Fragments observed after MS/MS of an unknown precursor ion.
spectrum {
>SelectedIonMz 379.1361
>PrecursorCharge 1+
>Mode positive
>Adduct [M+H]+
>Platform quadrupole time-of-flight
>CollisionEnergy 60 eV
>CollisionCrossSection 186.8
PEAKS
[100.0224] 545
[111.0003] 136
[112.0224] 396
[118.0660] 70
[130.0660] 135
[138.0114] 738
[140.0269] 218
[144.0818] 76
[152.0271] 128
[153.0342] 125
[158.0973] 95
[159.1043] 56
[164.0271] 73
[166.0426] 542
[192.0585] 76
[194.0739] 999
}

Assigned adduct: [M+H]+. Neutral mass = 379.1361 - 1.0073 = 378.1288 Da.
Mass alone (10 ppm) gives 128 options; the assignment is C18H23ClN4OS, error +1.9 ppm, RDBE 9.
Fragment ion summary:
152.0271 C6H6N3S+, loss of C12H18ClNO
140.0269 C7H7ClN+, loss of C11H17N3OS
138.0114 C5H4N3S+, loss of C13H20ClNO
130.0660 C9H8N+, loss of C9H16ClN3OS
112.0224 C5H6NS+, loss of C13H18ClN3O
111.0003 C6H4Cl+, loss of C12H20N4OS
100.0224 C4H6NS+, loss of C14H18ClN3O
Each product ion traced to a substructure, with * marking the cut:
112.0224 *Cc1nc(C)cs1
111.0003 *c1ccccc1Cl
100.0224 *c1nc(C)cs1
Verdict: Cc1csc(CN(C)C(=O)NC2CCCN(c3ccccc3Cl)C2)n1 (formula C18H23ClN4OS).
